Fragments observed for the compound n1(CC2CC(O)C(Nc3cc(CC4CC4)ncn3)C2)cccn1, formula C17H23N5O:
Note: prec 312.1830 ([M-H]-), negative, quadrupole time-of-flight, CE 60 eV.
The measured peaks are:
strong (>30%): 67.0308 107.0493 148.0881
medium (5-30%): 79.0297 104.0490 106.0408 117.0441 120.0546 133.0767 147.0921 162.1024
weak (<5%): 80.0515 108.0416 133.0677
CCS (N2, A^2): 193.6
